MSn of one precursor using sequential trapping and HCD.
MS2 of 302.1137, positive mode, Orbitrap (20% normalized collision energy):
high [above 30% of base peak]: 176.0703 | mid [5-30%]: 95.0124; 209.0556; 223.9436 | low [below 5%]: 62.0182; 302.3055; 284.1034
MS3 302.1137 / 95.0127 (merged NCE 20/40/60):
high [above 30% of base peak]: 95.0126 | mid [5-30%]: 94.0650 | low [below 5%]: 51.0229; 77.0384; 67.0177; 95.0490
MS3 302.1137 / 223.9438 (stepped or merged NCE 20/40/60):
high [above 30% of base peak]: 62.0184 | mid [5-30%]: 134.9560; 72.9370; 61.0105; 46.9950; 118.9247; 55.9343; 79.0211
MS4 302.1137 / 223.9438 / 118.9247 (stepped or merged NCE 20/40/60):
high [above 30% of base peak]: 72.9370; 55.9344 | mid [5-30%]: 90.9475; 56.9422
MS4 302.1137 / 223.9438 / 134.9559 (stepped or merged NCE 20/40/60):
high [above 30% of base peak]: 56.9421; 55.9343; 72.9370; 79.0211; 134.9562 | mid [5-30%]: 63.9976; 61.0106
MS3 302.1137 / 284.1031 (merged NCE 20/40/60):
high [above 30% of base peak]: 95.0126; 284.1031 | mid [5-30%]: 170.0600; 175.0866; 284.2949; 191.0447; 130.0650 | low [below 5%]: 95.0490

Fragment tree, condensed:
C15H16N3O4+, minus C10H13N3O2 gives C5H3O2+
C15H16N3O4+, minus H2O gives C15H14N3O3+
1. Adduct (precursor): [M+H]+
2. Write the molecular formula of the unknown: C15H15N3O4
3. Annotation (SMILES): O=C(CCC(=O)Nc1ccccc1)NNC(=O)c1ccco1
